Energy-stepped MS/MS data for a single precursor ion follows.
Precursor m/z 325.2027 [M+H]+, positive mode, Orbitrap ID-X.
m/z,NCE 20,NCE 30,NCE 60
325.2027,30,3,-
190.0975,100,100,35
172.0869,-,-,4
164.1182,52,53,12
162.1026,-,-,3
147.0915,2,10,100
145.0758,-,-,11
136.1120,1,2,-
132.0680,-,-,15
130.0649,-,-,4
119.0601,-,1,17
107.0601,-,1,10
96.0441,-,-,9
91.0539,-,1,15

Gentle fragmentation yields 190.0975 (C10H12N3O+) as the main ion, while stronger fragmentation makes 147.0915 (C9H11N2+) the main ion.
{"fragments": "190.0975 C10H12N3O+, 164.1182 C9H14N3+, 147.0915 C9H11N2+, 145.0758 C9H9N2+, 132.0680 C8H8N2+, 119.0601 C7H7N2+, 91.0539 C7H7+", "formula": "C19H24N4O", "smiles": "O=C(NCCCc1ccccc1)NC1CCN(c2ccccn2)C1"}
